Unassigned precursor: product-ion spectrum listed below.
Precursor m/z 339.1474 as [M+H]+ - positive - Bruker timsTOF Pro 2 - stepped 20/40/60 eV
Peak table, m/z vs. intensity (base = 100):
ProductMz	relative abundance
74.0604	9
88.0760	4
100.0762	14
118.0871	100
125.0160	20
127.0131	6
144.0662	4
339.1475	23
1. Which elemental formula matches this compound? C17H23ClN2O3
2. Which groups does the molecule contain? alcohol, urea, benzene ring, morpholine, aryl chloride
3. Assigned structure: O=C(NCC1(c2ccc(Cl)cc2)CCC1)N1CCOC(CO)C1
